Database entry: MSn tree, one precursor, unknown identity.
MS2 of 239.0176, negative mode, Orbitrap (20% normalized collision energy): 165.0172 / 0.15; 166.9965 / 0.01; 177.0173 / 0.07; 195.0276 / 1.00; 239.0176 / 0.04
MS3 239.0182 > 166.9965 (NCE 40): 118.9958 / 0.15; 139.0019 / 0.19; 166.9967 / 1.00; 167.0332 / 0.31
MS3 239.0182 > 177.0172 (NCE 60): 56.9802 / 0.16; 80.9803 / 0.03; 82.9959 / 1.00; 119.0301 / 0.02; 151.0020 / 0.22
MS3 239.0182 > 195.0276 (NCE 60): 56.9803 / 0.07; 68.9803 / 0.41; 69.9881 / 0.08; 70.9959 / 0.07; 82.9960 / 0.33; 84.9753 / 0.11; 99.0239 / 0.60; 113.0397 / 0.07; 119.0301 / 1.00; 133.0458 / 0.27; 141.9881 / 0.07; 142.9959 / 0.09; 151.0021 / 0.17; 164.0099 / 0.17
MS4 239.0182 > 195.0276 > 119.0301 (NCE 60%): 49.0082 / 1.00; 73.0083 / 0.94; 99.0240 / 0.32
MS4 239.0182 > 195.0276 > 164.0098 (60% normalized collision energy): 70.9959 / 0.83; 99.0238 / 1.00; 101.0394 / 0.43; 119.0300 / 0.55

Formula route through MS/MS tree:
C11H8FO3S- -(FH5O3)-> C11H3S-
C11H8FO3S- -(CH2O3)-> C10H6FS-
C11H8FO3S- -(CO2)-> C10H8FOS- -(CH3O)-> C9H5FS-
ADDUCT: [M-H]-
FORMULA: C11H9FO3S
SMILES: c1ccc(F)c2c(COC)c(C(=O)O)sc12
